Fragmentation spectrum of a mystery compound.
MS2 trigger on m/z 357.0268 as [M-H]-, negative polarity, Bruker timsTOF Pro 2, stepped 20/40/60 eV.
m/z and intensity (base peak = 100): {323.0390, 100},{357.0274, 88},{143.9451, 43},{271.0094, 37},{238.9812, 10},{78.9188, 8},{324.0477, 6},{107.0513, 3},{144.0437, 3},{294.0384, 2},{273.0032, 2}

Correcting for [M-H]-, the parent compound comes out at 357.0268 + 1.0073 = 358.0341 Da.
Elemental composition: C14H19BrN2O2S, -2.7 ppm, RDBE 6.
Fragment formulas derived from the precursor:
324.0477 C14H17BrN2O2-, loss of HS
323.0390 C14H16BrN2O2-, loss of hydrogen sulfide (H2S)
271.0094 C10H12BrN2O2-, loss of C4H6S
238.9812 C9H8BrN2O-, loss of C5H10OS
143.9451 C4H3BrN-, loss of C10H15NO2S
78.9188 Br-, loss of C14H18N2O2S; bromide
These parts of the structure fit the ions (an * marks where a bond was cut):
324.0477 *CCC(C*)N(CC1CCCO1)C(=O)c1cc(Br)c[nH]1
323.0390 *CCC(C*)N(CC1CCCO1)C(=O)c1cc(Br)c[nH]1
271.0094 *N(CC1CCCO1)C(=O)c1cc(Br)c[nH]1
143.9451 *c1cc(Br)c[nH]1
The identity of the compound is O=C(c1cc(Br)c[nH]1)N(CC1CCCO1)C1CCSC1, formula C14H19BrN2O2S.
